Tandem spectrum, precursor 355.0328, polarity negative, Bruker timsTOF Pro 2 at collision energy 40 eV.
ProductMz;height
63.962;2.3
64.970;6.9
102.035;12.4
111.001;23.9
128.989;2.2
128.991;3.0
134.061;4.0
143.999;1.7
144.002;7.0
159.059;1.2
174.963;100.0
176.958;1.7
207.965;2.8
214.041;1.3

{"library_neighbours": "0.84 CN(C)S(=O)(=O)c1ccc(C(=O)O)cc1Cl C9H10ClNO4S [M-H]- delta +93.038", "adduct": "[M-H]-", "formula": "C15H14ClFN2O3S", "precursor_ion": "C15H13ClFN2O3S-", "smiles": "CNC(=O)c1cccc(CNS(=O)(=O)c2cccc(Cl)c2F)c1"}
